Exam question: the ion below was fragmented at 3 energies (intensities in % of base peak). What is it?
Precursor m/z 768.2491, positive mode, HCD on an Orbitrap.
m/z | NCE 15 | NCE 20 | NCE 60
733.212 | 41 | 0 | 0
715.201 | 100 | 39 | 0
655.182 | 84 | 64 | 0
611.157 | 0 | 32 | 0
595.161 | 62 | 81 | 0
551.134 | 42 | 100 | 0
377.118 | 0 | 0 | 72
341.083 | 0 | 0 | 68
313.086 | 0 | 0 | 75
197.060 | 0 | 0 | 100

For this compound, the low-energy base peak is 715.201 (C38H35O14+) and the high-energy base peak is 197.060 (C13H9O2+).
1. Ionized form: [M+NH4]+
2. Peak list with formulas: 733.212 C38H37O15+, 715.201 C38H35O14+, 655.182 C36H31O12+, 611.157 C34H27O11+, 595.161 C34H27O10+, 197.060 C13H9O2+
3. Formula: C38H38O16
4. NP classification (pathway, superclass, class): Polyketides / Polycyclic aromatic polyketides
5. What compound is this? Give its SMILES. CC(=O)OC(C)C1C(C)(O)CC(=O)C23OC12C(=O)c1ccc(-c2ccc4c(c2O)C(O)C25OC2(C4=O)C(C(C)OC(C)=O)C(C)(O)CC5=O)c(O)c1C3O
6. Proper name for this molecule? Julichrome Q3-3
